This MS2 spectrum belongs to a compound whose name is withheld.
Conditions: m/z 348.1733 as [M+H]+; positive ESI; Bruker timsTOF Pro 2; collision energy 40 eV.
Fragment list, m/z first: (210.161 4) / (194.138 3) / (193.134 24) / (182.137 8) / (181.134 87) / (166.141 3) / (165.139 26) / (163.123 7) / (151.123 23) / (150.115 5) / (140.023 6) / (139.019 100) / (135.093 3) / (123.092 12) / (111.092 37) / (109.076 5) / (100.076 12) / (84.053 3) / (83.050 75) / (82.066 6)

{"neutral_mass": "347.1645", "precursor_ion": "C18H23FN3O3+", "fragments": "181.134 C10H17N2O+, 139.019 C7H4FO2+, 83.050 C5H7O+", "formula": "C18H22FN3O3", "rdbe": "9", "groups": "amide; phenol; benzene ring; pyrazole; aryl fluoride", "name": "rac-4-fluoro-2-hydroxy-N-{[(2R,3S)-2-(1,3,5-trimethyl-1H-pyrazol-4-yl)oxolan-3-yl]methyl}benzamide", "smiles": "Cc1nn(C)c(C)c1C1OCCC1CNC(=O)c1ccc(F)cc1O"}
